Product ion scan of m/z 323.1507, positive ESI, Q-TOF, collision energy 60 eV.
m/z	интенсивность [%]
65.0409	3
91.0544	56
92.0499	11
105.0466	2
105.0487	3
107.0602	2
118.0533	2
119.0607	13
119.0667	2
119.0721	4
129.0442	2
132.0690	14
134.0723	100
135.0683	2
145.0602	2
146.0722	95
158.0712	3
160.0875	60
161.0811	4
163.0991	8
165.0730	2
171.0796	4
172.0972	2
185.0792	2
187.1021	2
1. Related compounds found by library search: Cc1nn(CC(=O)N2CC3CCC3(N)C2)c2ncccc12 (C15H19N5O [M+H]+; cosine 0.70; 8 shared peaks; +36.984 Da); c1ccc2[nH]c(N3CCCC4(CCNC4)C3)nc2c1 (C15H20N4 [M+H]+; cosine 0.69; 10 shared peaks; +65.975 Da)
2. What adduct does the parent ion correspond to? [M+H]+
3. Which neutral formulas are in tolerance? C15H27FO2S2 (-0.7 ppm), C9H20FN8O2P (+1.0 ppm), C18H18N4O2 (+1.4 ppm), C18H26OS2 (+2.8 ppm), C17H23ClN2O2 (-4.3 ppm); 41 CHNOPSFCl formulas within 10 ppm
4. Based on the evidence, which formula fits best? C18H18N4O2
5. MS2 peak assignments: 163.0991 C8H11N4+, 161.0811 C8H9N4+, 160.0875 C9H10N3+, 146.0722 C8H8N3+, 132.0690 C8H8N2+, 119.0607 C7H7N2+, 92.0499 C6H6N+, 91.0544 C7H7+
6. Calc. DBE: 12
7. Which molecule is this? N-(3-{[(5-benzyl-1,2,4-oxadiazol-3-yl)methyl]amino}phenyl)acetamide
8. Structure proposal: CC(=O)Nc1cccc(NCc2noc(Cc3ccccc3)n2)c1
